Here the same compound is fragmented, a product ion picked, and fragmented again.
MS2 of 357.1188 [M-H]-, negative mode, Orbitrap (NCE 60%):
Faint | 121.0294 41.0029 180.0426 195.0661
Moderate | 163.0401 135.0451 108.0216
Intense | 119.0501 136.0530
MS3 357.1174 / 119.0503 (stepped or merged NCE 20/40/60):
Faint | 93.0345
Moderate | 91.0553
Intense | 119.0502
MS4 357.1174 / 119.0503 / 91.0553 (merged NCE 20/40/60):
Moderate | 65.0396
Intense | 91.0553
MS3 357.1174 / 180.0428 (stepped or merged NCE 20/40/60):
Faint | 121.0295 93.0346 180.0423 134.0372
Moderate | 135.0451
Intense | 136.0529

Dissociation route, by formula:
C16H21O9-, minus C8H14O8 gives C8H7O-, minus CO gives C7H7-
C16H21O9-, minus C7H13O5 gives C9H8O4-
{"formula": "C16H22O9", "class": "Organooxygen compounds / Carbohydrates and carbohydrate conjugates", "smiles": "COc1c(CCC(=O)O)cccc1OC1OC(CO)C(O)C(O)C1O"}
